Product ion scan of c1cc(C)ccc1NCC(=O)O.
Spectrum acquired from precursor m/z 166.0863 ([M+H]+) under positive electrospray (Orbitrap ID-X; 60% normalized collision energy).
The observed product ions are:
Dominant [> 30 %]: 91.0539 [C7H7+] 106.0649 [C7H8N+] 107.0727 [C7H9N+] 120.0805 [C8H10N+]
Intermediate [5–30 %]: 65.0383 92.0618 [C7H8+] 93.0696 [C7H9+] 95.0489
